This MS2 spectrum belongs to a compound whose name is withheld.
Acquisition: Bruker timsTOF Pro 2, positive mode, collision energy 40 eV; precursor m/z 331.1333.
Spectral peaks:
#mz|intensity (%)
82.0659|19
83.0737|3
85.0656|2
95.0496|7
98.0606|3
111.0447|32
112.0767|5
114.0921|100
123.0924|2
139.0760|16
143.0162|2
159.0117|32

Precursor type [M+H]+; M(neutral) = 331.1333 - 1.0073 = 330.1260 Da.
Got 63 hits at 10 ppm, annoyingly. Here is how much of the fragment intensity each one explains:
C15H18N6OS -0.8 ppm, 100%
C12H16F2N6O3 +2.5 ppm, 100%
C14H22N2O5S +3.3 ppm, 100%
The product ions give C14H22N2O5S and C15H18N6OS the same support; formula: C14H22N2O5S (+3.3 ppm, RDBE 5).
With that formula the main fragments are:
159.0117 C6H7O3S+, loss of C8H16N2O2
139.0760 C8H11O2+, loss of C6H12N2O3S
114.0921 C6H12NO+, loss of C8H11NO4S
111.0447 C6H7O2+, loss of C8H16N2O3S
82.0659 C5H8N+, loss of C9H15NO5S
Portions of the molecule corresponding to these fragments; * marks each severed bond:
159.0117 *S(=O)(=O)c1cc(C)oc1C
114.0921 *N1CCCC1(*)COC
Pretty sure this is CNC(=O)C1(COC)CCCN1S(=O)(=O)c1cc(C)oc1C - formula checks out as C14H22N2O5S.
